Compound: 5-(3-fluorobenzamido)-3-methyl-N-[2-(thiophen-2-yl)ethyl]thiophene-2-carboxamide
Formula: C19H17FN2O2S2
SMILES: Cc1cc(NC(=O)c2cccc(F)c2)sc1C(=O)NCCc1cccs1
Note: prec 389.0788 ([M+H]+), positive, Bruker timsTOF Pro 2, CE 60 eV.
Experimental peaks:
Mz=74.0153, rel=3, assignment=C6H2+; Mz=75.0230, rel=4, assignment=C6H3+; Mz=77.0387, rel=4, assignment=C6H5+; Mz=95.0293, rel=56, assignment=C6H4F+; Mz=111.0267, rel=20, assignment=C6H7S+; Mz=123.0243, rel=100, assignment=C7H4FO+
Collision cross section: 194.0
